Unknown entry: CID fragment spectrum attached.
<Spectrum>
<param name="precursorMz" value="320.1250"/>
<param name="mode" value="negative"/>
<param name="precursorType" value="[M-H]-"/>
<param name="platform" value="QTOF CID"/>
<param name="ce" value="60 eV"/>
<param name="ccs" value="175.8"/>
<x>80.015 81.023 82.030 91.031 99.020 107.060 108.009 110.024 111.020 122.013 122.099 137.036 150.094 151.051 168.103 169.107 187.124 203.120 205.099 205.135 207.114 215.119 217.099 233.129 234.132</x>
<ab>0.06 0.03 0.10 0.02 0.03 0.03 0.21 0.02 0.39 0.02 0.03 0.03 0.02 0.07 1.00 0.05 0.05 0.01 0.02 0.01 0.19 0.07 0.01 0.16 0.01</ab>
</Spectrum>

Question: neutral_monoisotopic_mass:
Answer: 321.1325
Question: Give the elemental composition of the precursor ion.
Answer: C15H18N3O5-
Question: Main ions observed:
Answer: 168.103 C9H14NO2-; 111.020 C4H3N2O2-; 108.009 C5H2NO2-
Question: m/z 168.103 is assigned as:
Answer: C9H14NO2-
Question: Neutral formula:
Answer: C15H19N3O5
Question: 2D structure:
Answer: O=C(O)C1CC2CCCCC2N1C(=O)Cn1ccc(=O)[nH]c1=O
